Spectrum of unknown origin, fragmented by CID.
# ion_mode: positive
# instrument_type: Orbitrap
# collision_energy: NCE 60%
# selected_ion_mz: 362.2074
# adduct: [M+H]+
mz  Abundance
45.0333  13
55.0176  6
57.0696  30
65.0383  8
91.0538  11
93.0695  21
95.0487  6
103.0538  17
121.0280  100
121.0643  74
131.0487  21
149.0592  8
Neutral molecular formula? C19H27N3O4. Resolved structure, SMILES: CCOc1ccccc1C(=O)N(C)Cc1nc(C(C)OCC(C)C)no1.
